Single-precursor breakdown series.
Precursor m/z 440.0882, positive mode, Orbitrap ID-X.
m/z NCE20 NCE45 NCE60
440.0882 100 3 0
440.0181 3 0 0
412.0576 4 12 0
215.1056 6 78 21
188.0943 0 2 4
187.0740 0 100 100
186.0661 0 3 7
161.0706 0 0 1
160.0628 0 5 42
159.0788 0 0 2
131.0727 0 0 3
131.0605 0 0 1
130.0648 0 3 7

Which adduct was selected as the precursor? [M+H]+
Which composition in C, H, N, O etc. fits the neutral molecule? C19H16F3N3O4S
Proposed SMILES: CCOc1ccc(-c2cccc(NS(=O)(=O)c3ccc(OC(F)(F)F)cc3)c2)nn1
